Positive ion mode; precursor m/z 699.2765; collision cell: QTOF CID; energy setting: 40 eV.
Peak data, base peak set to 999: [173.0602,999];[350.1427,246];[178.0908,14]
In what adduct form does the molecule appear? [2M+H]+
Provide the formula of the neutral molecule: C18H23NO4S
Write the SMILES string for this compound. CCc1oc2ccccc2c1C(=O)N(C)C1CCCC1S(C)(=O)=O
